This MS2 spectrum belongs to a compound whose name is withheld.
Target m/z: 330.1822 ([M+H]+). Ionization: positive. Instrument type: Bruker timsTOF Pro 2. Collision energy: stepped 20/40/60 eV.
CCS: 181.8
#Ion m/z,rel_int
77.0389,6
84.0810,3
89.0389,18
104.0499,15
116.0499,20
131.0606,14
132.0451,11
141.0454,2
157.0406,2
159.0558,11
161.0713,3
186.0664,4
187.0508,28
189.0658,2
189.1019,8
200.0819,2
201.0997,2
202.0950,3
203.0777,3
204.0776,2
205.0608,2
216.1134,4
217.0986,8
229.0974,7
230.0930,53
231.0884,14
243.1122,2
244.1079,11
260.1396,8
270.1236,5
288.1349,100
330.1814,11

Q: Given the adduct [M+H]+, what is the neutral mass? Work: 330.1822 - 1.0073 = 329.1749 Da.
34 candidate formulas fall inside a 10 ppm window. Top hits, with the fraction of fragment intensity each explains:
C11H23N9OS +0.9 ppm, 87%
C18H23N3O3 +3.0 ppm, 98%
C11H20FN9O2 +7.7 ppm, 82%
Fragment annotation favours C18H23N3O3, with a +3.0 ppm error and RDBE of 9.
MS2 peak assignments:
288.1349 C15H18N3O3+, loss of propene (C3H6)
260.1396 C14H18N3O2+, loss of C4H6O
244.1079 C13H14N3O2+, loss of C5H10O
230.0930 C12H12N3O2+, loss of C6H12O
217.0986 C12H13N2O2+, loss of C6H11NO
189.1019 C11H13N2O+, loss of C7H11NO2
187.0508 C10H7N2O2+, loss of C8H17NO
159.0558 C9H7N2O+, loss of C9H17NO2
131.0606 C8H7N2+, loss of C10H17NO3
Observed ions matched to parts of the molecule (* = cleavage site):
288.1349 *c1cc(C(=O)N2CCOC(C)C2)c2c(C(C)C)noc2n1
244.1079 *N(*)C(=O)c1cc(C2CC2)nc2onc(C(C)C)c12
Thus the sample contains 4-[6-cyclopropyl-3-(propan-2-yl)-[1,2]oxazolo[5,4-b]pyridine-4-carbonyl]-2-methylmorpholine (C18H23N3O3), drawn as CC1CN(C(=O)c2cc(C3CC3)nc3onc(C(C)C)c23)CCO1.
